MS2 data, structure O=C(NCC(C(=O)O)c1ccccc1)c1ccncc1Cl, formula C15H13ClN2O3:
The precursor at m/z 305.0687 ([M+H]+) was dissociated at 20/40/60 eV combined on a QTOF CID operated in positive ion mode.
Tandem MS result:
strong (>30%): 305.0693 [C15H14ClN2O3+] 113.0033
medium (5-30%): 169.0169 [C7H6ClN2O+] 140.9980 78.0348 [C5H4N+]
weak (<5%): 157.0170 [C6H6ClN2O+] 139.9903 [C6H3ClNO+]
CCS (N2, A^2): 173.8
